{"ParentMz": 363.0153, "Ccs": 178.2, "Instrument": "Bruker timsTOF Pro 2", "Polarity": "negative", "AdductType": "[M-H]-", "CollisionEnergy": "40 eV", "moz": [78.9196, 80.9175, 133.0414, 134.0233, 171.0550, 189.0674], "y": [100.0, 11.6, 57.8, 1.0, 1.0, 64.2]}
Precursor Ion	C16H13BrFN2O2-
Fragments	189.0674 C10H9N2O2-, 78.9196 Br-
Diagnostic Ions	78.9196 = bromide
Formula	C16H14BrFN2O2
Rdbe	10
Groups	amide, benzene ring, aryl fluoride, aryl bromide
Smiles	CCC(=O)Nc1cccc(NC(=O)c2ccc(F)cc2Br)c1
